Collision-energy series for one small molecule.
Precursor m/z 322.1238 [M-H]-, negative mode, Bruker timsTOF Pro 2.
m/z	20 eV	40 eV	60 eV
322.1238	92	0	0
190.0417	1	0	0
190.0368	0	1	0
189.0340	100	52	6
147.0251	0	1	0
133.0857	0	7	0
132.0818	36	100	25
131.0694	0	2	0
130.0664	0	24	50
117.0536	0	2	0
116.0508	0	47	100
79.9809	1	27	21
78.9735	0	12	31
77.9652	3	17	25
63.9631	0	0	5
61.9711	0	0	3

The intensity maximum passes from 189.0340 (C6H9N2O3S-) at low energy to 116.0508 (C8H6N-) at high energy.
What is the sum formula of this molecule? C15H21N3O3S. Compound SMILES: CC1Cc2ccccc2N1C(=O)C1CCN(S(N)(=O)=O)CC1.
